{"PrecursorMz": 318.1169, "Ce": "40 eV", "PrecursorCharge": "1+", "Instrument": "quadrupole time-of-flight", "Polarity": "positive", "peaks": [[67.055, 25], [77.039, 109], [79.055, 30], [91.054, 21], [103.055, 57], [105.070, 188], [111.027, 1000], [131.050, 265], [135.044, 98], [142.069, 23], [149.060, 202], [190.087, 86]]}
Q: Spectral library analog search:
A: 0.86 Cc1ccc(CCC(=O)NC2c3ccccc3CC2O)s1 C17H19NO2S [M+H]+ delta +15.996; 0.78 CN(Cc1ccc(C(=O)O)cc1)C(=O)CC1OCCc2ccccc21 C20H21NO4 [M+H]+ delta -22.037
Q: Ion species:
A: [M+H]+
Q: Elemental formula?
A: C17H19NO3S
Q: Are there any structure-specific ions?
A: 91.054 = benzyl/tropylium; 77.039 = phenyl
Q: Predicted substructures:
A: carboxylic acid; amide; benzene ring; thiophene
Q: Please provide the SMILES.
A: c1ccc(CCN(C)C(=O)CCc2ccc(C(=O)O)cc2)s1
